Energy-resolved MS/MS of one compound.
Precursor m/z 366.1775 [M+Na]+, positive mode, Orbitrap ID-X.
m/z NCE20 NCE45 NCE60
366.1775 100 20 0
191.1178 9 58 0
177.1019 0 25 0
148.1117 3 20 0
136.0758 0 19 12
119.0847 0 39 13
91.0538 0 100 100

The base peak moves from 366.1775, C19H25N3NaO3+, at the lowest energy to 91.0538, C7H7+, at the highest.
FRAGMENTS	191.1178 C11H15N2O+, 177.1019 C10H13N2O+, 148.1117 C10H14N+, 136.0758 C8H10NO+, 91.0538 C7H7+
FORMULA	C19H25N3O3
SMILES	COc1ccccc1N1CCN(C(=O)c2nc(C(C)C)oc2C)CC1
NAME	1-(2-METHOXYPHENYL)-4-[5-METHYL-2-(PROPAN-2-YL)-1,3-OXAZOLE-4-CARBONYL]PIPERAZINE
